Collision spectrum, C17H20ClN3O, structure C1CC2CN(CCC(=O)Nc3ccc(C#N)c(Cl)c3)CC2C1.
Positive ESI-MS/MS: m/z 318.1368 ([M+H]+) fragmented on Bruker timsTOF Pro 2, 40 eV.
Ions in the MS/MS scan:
124.113 , 100 / 81.070 , 6 / 95.086 , 5
CCS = 185.8
